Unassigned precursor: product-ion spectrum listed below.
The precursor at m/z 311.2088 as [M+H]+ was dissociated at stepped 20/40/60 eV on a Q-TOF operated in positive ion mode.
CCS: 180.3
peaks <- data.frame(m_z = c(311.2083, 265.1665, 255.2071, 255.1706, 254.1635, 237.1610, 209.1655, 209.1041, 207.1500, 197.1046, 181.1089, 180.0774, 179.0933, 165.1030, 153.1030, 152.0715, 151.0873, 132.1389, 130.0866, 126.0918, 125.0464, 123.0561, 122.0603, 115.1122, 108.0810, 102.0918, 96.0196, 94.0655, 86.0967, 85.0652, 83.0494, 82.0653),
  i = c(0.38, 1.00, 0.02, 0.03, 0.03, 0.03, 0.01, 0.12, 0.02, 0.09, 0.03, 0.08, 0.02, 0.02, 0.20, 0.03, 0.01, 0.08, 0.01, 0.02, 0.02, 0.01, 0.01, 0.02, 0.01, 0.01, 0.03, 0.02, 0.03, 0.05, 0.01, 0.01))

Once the [M+H]+ adduct is accounted for, M = 311.2088 - 1.0073 = 310.2015 Da.
Formula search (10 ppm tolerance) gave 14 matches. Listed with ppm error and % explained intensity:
C12H27FN4O4 -0.4 ppm, 61%
C15H26N4O3 +3.3 ppm, 100%
C13H28F2N4S +4.0 ppm, 67%
C10H27ClN8O +6.1 ppm, 78%
C9H27N8O2P +6.7 ppm, 67%
Top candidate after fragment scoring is C15H26N4O3 at +3.3 ppm with RDBE 5.
Peak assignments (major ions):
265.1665 C13H21N4O2+, loss of ethanol (C2H6O)
209.1041 C9H13N4O2+, loss of C6H14O
197.1046 C8H13N4O2+, loss of C7H14O
180.0774 C8H10N3O2+, loss of C7H17NO
132.1389 C7H18NO+, loss of C8H9N3O2
96.0196 C3H2N3O+, loss of C12H25NO2
85.0652 C5H9O+, loss of C10H18N4O2
Our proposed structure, CCOCC(NC(=O)c1cn(C2CCOCC2)nn1)C(C)C, matches the formula C15H26N4O3.
